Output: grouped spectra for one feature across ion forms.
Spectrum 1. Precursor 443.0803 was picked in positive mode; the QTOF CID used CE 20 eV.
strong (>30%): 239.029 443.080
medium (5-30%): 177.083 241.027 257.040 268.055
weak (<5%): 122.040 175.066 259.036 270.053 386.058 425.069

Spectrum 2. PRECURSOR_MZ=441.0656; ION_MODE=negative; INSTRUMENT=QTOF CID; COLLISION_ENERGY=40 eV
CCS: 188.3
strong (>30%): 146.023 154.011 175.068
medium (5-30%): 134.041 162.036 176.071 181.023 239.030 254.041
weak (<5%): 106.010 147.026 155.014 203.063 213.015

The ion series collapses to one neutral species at 442.0730 from 443.0803 as [M+H]+; 442.0729 from 441.0656 as [M-H]-.
formula: C18H14F4N4O3S
fragments: from the [M+H]+ precursor, 268.055 C11H11FN3O2S+; 177.083 C10H10FN2+
smiles: Cc1c(S(=O)(=O)NCC(=O)Nc2ccc(F)c(F)c2F)cnn1-c1ccc(F)cc1
